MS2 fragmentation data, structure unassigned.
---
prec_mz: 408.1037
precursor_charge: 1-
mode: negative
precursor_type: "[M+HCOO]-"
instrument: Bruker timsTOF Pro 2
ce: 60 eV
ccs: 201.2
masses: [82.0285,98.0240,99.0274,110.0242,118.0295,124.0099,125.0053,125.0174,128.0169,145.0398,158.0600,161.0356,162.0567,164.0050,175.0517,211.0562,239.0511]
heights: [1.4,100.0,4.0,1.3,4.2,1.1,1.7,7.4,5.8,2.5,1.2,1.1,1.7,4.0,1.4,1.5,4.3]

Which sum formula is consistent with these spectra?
C17H18FN3O3S
Candidate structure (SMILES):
COCc1nc(CNC(=O)C2CC(=O)N(c3ccccc3F)C2)cs1
